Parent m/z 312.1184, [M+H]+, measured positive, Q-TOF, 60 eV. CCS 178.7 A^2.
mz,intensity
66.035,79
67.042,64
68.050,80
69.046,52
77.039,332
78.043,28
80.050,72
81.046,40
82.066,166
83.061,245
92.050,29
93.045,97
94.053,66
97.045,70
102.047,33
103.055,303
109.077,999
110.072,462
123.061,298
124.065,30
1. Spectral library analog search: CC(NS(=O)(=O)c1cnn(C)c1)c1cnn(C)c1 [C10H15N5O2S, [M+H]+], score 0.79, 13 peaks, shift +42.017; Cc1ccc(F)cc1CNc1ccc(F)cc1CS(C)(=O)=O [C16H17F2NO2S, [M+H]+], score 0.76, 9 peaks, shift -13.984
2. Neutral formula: C14H18FN3O2S
3. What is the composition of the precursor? C14H19FN3O2S+
4. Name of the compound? 4-fluoro-3,5-dimethyl-N-[1-(1-methyl-1H-pyrazol-4-yl)ethyl]benzene-1-sulfonamide
5. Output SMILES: Cc1cc(S(=O)(=O)NC(C)c2cnn(C)c2)cc(C)c1F
